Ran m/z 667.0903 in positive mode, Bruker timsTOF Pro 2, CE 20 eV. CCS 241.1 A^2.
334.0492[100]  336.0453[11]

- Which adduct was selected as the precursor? [2M+H]+
- State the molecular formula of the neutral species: C12H13F2N3O2S2
